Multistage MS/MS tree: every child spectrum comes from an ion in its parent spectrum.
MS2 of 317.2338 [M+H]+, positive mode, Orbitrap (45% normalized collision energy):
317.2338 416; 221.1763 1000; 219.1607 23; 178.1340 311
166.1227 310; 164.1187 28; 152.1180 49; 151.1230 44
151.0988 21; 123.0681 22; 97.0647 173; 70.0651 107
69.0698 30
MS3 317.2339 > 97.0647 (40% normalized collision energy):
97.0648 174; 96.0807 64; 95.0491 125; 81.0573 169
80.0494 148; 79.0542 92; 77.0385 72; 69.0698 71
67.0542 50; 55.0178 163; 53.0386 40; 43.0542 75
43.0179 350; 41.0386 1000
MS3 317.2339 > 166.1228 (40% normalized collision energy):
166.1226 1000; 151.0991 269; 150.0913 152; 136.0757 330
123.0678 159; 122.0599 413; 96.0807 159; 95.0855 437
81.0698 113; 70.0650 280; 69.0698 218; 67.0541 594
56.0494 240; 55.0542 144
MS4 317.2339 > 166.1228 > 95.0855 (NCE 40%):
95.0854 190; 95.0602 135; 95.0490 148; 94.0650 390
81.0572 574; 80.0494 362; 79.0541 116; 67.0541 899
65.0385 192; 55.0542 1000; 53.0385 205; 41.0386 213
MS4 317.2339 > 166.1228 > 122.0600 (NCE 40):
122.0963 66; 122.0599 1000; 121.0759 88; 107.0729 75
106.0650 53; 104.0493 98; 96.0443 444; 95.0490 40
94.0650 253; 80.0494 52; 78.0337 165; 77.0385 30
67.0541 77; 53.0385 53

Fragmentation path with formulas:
C18H29N4O+ -(C12H20N4)-> C6H9O+
C18H29N4O+ -(C8H13N3)-> C10H16NO+ -(C3H8)-> C7H8NO+
{"formula": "C18H28N4O", "smiles": "O=C(C1CC1(C)C)N1CCN(c2cc(C)nc(C(C)C)n2)CC1"}
